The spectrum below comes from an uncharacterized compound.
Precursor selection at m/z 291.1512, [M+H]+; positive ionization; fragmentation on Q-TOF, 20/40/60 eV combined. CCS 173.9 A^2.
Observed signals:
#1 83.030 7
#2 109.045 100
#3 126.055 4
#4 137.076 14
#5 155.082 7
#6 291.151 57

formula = C16H19FN2O2
groups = alcohol; tertiary amine; benzene ring; aryl fluoride
smiles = CC(CN1CC(c2cc(CO)on2)C1)c1ccc(F)cc1
name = (3-{1-[2-(4-fluorophenyl)propyl]azetidin-3-yl}-1,2-oxazol-5-yl)methanol
